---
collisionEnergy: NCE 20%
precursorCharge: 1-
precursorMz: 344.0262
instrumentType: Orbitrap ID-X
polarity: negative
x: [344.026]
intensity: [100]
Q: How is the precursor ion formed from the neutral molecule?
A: [M-H]-
Q: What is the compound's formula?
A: C16H12ClN3O2S
Q: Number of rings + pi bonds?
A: 12
